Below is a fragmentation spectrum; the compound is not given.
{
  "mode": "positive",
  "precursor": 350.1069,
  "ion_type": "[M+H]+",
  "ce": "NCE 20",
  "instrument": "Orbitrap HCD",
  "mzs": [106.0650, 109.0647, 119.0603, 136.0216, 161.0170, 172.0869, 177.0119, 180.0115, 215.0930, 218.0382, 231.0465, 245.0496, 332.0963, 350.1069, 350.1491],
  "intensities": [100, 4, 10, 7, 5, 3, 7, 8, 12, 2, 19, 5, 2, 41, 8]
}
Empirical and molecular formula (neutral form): C18H15N5OS
Candidate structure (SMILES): c1cc(Nn2c(C(C)=O)nnc2-c2nc3ccccc3s2)ccc1C
